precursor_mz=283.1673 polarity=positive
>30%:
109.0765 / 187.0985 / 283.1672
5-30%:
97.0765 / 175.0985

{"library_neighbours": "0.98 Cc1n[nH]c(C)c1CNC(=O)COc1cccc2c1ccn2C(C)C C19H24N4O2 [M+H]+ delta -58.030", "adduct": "[M+H]+", "neutral_mass": "282.1593", "formula": "C15H18N6", "fragments": "187.0985 C10H11N4+; 175.0985 C9H11N4+; 109.0765 C6H9N2+; 97.0765 C5H9N2+", "smiles": "c1nc(-c2cccc(NCc3cnn(C)c3C)c2)nn1C", "name": "N-[(1,5-dimethyl-1H-pyrazol-4-yl)methyl]-3-(1-methyl-1H-1,2,4-triazol-3-yl)aniline", "instrument": "Bruker timsTOF Pro 2", "collision_energy": "20 eV", "ccs": "163.2"}
